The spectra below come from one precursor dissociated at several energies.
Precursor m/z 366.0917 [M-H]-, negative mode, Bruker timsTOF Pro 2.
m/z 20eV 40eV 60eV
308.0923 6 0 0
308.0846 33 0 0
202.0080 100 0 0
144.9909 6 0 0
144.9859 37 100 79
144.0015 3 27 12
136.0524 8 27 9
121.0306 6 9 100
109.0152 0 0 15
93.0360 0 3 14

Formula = C18H19ClFNO4
Smiles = C(Oc1ccc(F)c(Cl)c1)C(=O)NCCc1ccc(OC)c(OC)c1
